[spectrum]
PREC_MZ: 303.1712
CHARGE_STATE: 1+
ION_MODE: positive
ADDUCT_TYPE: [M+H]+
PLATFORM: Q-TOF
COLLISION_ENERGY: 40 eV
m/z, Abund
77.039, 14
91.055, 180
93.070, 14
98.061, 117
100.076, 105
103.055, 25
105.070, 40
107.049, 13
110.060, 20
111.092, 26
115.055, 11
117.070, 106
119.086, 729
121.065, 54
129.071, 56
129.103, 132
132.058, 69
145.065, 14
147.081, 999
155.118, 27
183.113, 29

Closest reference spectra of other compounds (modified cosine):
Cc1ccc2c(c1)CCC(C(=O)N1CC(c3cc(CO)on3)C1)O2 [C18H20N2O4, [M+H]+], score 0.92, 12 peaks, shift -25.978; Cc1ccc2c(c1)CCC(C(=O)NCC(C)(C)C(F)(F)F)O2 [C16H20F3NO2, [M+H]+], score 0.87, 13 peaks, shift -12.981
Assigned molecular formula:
C17H22N2O3
Note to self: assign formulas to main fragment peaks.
147.081 C10H11O+; 119.086 C9H11+; 91.055 C7H7+
What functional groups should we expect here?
amide; benzene ring; pyrrolidine
What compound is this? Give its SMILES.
CNC(=O)C1CCN(C(=O)C2CCc3cc(C)ccc3O2)C1
